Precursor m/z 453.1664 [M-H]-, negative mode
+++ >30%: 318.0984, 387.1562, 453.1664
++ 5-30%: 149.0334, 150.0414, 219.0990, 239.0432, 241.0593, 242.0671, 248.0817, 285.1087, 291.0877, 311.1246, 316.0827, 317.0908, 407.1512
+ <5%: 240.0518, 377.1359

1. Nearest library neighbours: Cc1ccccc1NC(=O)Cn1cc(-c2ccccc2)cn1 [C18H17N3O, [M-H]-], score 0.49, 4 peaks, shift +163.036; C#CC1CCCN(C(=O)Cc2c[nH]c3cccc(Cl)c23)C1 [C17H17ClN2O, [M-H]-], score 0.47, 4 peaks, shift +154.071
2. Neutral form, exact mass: 454.1753
3. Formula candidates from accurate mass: C25H24F6O (+1.2 ppm), C15H25F3N8O3S (+3.2 ppm), C25H22N6O3 (-3.7 ppm), C25H27F5S (-3.7 ppm); 123 CHNOPSFCl formulas within 5 ppm
4. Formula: C25H22N6O3
5. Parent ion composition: C25H21N6O3-
6. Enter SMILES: CC#CC(=O)N1CCC(n2c(=O)n(-c3ccc(Oc4ccccc4)cc3)c3c(N)ncnc32)C1
7. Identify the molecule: Tirabrutinib
8. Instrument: Orbitrap ID-X
9. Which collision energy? merged NCE 20/45/60
